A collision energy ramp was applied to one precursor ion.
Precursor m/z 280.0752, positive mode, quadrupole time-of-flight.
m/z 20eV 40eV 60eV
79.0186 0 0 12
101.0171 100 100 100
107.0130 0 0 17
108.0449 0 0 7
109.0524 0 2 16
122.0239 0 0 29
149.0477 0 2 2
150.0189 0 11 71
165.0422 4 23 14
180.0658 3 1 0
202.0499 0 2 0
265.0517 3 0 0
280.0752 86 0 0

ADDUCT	[M+H]+
FORMULA	C12H13N3O3S
SMILES	COc1ccc(OC)c(NC(=O)c2snnc2C)c1
